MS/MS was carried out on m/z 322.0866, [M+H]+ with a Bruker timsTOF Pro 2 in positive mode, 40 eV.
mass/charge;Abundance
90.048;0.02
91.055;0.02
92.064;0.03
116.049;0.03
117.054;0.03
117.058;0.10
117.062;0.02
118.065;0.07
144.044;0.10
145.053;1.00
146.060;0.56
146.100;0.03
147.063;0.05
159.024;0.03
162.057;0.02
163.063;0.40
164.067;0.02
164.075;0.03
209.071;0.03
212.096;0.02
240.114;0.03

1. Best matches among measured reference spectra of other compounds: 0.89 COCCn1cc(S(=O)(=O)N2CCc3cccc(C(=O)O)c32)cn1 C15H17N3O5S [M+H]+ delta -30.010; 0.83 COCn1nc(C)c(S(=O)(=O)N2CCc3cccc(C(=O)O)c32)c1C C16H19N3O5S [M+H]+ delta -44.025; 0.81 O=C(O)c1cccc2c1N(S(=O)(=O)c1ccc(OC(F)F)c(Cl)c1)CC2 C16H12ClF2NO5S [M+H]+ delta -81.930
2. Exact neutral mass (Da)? 321.0783
3. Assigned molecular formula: C14H15N3O4S
4. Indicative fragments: 91.055 = benzyl/tropylium
5. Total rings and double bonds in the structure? 9
6. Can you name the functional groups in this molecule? carboxylic acid; aniline nitrogen; sulfonamide; benzene ring; pyrazole
7. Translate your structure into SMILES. n1cc(S(=O)(=O)N2CCc3cccc(C(=O)O)c32)c(C)n1C
